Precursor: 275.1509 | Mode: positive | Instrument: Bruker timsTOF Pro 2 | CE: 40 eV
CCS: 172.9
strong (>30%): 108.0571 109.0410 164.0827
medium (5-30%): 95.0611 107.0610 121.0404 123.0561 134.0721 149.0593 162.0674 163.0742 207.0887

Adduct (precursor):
[M+H]+
Parent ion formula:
C14H19N4O2+
For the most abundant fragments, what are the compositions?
207.0887 C9H11N4O2+, 164.0827 C8H10N3O+, 162.0674 C8H8N3O+, 134.0721 C7H8N3+, 123.0561 C6H7N2O+, 121.0404 C6H5N2O+, 109.0410 C5H5N2O+, 95.0611 C5H7N2+
Write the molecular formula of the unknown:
C14H18N4O2
Contained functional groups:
amide, pyrazole
2D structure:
CCC1CC1NC(=O)c1oc(-c2cnn(C)c2)nc1C
Proposed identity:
N-[(1R,2R)-2-ethylcyclopropyl]-4-methyl-2-(1-methyl-1H-pyrazol-4-yl)-1,3-oxazole-5-carboxamide
